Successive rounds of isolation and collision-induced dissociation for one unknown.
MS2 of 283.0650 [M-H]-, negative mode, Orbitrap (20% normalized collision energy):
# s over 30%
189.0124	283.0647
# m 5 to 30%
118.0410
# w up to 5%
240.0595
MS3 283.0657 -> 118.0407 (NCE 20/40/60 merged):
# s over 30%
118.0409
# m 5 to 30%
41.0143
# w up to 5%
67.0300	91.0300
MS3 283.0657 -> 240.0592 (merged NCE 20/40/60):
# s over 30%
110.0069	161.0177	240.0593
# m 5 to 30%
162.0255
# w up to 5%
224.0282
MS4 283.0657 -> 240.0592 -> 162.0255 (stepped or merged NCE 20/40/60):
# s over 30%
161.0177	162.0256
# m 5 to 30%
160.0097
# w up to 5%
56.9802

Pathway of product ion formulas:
C14H11N4OS- -(CHNO)-> C13H10N3S- -(C5H4N)-> C8H6N2S-
Q: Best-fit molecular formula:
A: C14H12N4OS
Q: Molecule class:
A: Diazanaphthalenes / Benzodiazines
Q: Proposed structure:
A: Cc1ccc2[nH]c(N)nc(=O)c2c1Sc1ccncc1
Q: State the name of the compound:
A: Nolatrexed
